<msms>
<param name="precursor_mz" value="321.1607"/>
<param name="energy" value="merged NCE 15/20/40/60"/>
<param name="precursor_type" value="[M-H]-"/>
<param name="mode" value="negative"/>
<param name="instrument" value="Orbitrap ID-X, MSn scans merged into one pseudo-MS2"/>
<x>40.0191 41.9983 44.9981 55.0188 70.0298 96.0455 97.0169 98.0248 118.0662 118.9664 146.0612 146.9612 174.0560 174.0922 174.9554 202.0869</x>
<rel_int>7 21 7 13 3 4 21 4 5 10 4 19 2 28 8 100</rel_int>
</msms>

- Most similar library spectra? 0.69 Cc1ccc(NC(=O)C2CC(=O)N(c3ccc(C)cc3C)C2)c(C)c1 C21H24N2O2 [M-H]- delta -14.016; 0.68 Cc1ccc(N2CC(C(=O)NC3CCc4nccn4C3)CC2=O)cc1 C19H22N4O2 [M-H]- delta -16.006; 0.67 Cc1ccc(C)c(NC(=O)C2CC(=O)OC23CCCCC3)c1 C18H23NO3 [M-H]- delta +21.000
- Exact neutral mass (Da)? 322.1681
- What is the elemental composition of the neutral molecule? C20H22N2O2
- Which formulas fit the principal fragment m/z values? 202.0869 C12H12NO2-; 174.0922 C11H12NO-; 97.0169 C4H3NO2-; 55.0188 C3H3O-; 41.9983 CNO-
- What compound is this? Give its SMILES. C(C)(NC(=O)C1CC(=O)N(c2ccc(C)cc2)C1)c1ccccc1
